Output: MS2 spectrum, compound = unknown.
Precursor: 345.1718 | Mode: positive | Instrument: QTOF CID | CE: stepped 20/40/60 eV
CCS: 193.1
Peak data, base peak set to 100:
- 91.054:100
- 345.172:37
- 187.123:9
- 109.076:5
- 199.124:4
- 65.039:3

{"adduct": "[M+H]+", "precursor_ion": "C21H21N4O+", "fragments": "187.123 C12H15N2+; 109.076 C6H9N2+; 91.054 C7H7+", "formula": "C21H20N4O", "rdbe": "14", "smiles": "Cc1nn(Cc2ccccc2)c(C)c1CNC(=O)c1cccc(C#N)c1", "name": "N-[(1-benzyl-3,5-dimethyl-1H-pyrazol-4-yl)methyl]-3-cyanobenzamide"}
